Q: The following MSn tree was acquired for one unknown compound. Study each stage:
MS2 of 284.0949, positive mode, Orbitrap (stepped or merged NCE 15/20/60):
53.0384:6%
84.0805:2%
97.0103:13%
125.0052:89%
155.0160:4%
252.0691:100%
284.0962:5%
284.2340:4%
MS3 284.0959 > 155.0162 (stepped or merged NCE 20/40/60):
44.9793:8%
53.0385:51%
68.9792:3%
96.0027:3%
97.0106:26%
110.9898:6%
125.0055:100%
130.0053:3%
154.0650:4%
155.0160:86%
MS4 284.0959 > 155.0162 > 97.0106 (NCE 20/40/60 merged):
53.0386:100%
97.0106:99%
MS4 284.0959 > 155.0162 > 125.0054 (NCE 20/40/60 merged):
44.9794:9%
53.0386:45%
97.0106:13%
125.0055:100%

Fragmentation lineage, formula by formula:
C13H18NO4S+ -(C6H11NO2)-> C7H7O2S+ -(C2H2O2)-> C5H5S+
C13H18NO4S+ -(C6H11NO2)-> C7H7O2S+ -(CH2O)-> C6H5OS+
Q: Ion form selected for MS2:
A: [M+H]+
Q: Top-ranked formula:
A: C13H17NO4S
Q: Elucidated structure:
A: COCc1ccsc1C(=O)N1CCCC(C(=O)O)C1
